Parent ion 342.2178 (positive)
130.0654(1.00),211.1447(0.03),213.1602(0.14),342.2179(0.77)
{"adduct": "[M+H]+", "formula": "C20H27N3O2", "rdbe": "9", "smiles": "NC(=O)C1CCOC1CC1CCN(Cc2cccc3[nH]ccc23)CC1", "instrument": "Bruker timsTOF Pro 2", "collision_energy": "20 eV", "ccs": "187.3"}
